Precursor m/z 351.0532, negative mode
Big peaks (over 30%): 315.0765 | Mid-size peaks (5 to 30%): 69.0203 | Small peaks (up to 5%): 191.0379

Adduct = [M+Cl]-
Neutral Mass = 316.0839
Formula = C14H13ClN6O
Precursor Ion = C14H13Cl2N6O-
Fragments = 315.0765 C14H12ClN6O-; 69.0203 CHN4-
Neutral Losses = ClH (hydrogen chloride) to 315.0765
Groups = amide, benzene ring, aryl chloride
Smiles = C(=O)(CCn1cnnn1)Nc1cc(-n2cccc2)ccc1Cl
Instrument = Orbitrap ID-X
Collision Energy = NCE 15%
